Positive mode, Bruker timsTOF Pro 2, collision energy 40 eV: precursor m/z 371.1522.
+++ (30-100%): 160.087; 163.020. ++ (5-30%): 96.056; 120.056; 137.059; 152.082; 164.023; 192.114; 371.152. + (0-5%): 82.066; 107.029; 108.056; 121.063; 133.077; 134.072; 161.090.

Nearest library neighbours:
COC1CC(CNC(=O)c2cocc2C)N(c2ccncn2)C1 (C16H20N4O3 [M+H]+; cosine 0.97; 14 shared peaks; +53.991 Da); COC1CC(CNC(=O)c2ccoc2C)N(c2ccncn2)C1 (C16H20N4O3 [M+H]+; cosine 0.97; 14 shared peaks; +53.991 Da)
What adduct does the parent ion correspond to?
[M+H]+
So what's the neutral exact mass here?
370.1441
Formulas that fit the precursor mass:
C18H26O6S (-0.2 ppm), C19H19FN4O3 (+2.2 ppm), C17H21F3N4S (+2.8 ppm), C15H23F4N2O2P (+4.3 ppm), C19H24F2O3S (+9.5 ppm); 87 CHNOPSFCl formulas within 10 ppm
Best-fit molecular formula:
C19H19FN4O3
How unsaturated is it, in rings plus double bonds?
12
Molecular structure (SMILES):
COC1CC(CNC(=O)c2coc3cc(F)ccc23)N(c2ccncn2)C1
